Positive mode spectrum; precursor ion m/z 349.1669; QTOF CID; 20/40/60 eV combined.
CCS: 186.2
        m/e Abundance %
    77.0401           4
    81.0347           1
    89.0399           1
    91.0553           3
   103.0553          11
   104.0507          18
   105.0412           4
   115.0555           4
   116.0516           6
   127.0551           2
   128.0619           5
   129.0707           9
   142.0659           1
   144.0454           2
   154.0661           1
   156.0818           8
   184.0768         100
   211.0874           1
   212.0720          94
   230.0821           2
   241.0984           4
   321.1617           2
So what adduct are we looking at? [M+H]+. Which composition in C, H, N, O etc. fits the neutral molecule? C20H20N4O2. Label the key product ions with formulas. 241.0984 C14H13N2O2+; 212.0720 C13H10NO2+; 184.0768 C12H10NO+; 156.0818 C11H10N+; 116.0516 C8H6N+; 104.0507 C7H6N+; 77.0401 C6H5+. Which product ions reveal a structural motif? 77.0401 = phenyl. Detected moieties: amide; benzene ring; alkyne. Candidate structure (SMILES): C#CCCC1(CCNC(=O)c2nc(-c3ccccc3)oc2C2CC2)N=N1.
